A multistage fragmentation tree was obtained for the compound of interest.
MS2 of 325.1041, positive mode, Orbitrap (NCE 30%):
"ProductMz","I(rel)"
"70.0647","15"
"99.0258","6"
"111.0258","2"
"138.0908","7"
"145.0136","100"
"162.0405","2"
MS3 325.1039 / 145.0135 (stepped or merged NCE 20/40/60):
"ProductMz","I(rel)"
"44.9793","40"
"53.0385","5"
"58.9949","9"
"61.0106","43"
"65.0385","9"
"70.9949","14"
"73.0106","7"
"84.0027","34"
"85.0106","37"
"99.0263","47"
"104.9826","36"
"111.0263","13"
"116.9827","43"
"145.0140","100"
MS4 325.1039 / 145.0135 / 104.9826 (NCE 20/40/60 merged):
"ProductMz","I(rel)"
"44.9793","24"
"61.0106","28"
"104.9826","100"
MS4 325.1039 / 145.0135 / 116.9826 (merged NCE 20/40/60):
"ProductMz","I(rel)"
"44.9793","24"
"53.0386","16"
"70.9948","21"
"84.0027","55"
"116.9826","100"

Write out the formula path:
C15H21N2O2S2+, minus C9H12N2O2 gives C6H9S2+, minus C3H4 gives C3H5S2+
C15H21N2O2S2+, minus C9H12N2O2 gives C6H9S2+, minus C2H4 gives C4H5S2+
What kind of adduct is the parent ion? [M+H-H2O]+
Deduce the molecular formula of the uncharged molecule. C15H22N2O3S2
Write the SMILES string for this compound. CCOc1ccccc1NC(=O)NCC1(O)CSCCSC1
